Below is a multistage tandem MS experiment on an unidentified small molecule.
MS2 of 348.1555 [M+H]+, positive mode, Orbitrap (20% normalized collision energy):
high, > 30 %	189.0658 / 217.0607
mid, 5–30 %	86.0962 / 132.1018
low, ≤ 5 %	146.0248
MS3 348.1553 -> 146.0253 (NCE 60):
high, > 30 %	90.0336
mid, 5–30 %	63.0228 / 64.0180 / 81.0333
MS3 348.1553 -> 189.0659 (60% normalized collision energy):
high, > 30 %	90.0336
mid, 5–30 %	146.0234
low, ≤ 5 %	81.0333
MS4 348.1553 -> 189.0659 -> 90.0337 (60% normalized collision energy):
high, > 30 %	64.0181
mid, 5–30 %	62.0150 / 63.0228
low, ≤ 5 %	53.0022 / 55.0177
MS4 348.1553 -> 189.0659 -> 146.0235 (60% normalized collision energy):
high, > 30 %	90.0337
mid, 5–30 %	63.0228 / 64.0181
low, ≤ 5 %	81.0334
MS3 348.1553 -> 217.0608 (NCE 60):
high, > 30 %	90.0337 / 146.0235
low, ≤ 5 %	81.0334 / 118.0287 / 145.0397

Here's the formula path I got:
C17H22N3O5+ -(C7H13NO3)-> C10H9N2O2+ -(C2H5N)-> C8H4NO2+
C17H22N3O5+ -(C6H13NO2)-> C11H9N2O3+
Q: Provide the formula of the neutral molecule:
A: C17H21N3O5
Q: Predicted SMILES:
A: CCC(C)C(NC(=O)C(C)n1c(=O)[nH]c2ccccc2c1=O)C(=O)O
Q: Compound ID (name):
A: EiM07-17663
